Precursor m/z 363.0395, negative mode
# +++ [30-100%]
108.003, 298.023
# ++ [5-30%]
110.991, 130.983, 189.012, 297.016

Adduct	[M+Cl]-
Formula	C17H16N2OS2
Fragments	297.016 C15H9N2OS2-; 189.012 C9H5N2OS-; 108.003 C6H4S-
Smiles	CCSc1cccc(C(=O)Nc2ccc3nc(C)sc3c2)c1
Instrument	Orbitrap ID-X
Collision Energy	NCE 60%
